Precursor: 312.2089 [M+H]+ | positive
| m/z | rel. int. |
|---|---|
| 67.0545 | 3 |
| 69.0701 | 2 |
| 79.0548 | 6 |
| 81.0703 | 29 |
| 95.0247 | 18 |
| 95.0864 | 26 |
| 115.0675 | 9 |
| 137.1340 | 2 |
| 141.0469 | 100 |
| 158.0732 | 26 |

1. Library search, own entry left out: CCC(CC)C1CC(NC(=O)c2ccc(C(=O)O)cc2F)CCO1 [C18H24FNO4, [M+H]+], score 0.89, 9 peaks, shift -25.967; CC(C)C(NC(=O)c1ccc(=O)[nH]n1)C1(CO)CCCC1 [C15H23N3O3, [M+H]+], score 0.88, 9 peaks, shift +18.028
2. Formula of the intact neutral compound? C16H26FN3O2
3. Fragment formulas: 141.0469 C6H6FN2O+; 95.0864 C7H11+; 81.0703 C6H9+
4. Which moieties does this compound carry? amide; alcohol; pyrazole
5. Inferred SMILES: CC(C)C(NC(=O)c1cnn(CCF)c1)C1(CO)CCCC1
6. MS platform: Bruker timsTOF Pro 2
7. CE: 40 eV
8. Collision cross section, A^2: 176.4
